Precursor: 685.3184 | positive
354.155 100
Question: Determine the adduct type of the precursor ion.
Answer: [2M+Na]+
Question: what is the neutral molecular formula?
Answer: C16H21N5O3
Question: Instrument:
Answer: Bruker timsTOF Pro 2
Question: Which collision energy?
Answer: 20/40/60 eV combined
Question: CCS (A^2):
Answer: 252.5
